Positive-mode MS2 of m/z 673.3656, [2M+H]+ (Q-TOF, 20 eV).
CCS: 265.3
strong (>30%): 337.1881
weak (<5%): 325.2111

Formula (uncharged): C16H24N4O4. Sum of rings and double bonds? 7.
